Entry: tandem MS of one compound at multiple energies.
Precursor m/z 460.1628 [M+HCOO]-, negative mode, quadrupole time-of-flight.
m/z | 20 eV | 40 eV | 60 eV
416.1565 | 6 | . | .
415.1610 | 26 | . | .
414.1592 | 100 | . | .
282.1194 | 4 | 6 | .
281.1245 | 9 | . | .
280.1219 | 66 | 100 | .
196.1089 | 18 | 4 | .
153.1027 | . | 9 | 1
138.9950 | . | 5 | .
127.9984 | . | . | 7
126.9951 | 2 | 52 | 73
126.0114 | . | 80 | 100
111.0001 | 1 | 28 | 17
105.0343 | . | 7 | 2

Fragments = 414.1592 C22H25ClN3O3-; 280.1219 C14H19ClN3O-; 196.1089 C9H14N3O2-; 126.9951 C6H4ClO-; 111.0001 C6H4Cl-
Formula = C22H26ClN3O3
Smiles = CNC(=O)CN1CCC(NC(=O)C(Oc2ccc(Cl)cc2)c2ccccc2)CC1
